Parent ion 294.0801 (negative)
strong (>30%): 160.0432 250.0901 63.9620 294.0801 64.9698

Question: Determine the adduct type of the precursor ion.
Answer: [M-H]-
Question: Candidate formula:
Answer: C14H17NO4S
Question: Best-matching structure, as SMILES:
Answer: Cc1ccc(S(=O)(=O)N2CC3CCC2C3)cc1C(=O)O
Question: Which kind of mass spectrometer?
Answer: Orbitrap ID-X
Question: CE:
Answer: NCE 20/30/60 merged
